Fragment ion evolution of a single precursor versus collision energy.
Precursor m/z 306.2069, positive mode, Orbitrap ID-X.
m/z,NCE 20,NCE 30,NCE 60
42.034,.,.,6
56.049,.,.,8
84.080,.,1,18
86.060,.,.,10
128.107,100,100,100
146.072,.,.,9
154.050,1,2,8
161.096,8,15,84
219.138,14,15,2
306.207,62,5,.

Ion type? [M+H]+. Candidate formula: C18H27NO3. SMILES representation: CC(CN1CCOCC1)OC(=O)c1ccc(C(C)(C)C)cc1.
